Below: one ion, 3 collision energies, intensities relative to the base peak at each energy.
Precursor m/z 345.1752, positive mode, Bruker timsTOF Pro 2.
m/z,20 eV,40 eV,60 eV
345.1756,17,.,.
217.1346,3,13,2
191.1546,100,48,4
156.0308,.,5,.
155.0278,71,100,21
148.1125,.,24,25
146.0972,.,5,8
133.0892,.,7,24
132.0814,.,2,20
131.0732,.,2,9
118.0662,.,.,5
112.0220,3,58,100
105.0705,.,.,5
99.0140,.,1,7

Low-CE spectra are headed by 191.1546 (C12H19N2+); high-CE spectra are headed by 112.0220 (C5H6NS+).
Which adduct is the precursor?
[M+H]+
Provide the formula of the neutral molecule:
C18H24N4OS
Proposed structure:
Cc1cccc(N2CCN(C(=O)NCCc3nccs3)CC2)c1C
Library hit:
4-(2,3-dimethylphenyl)-N-[2-(1,3-thiazol-2-yl)ethyl]piperazine-1-carboxamide
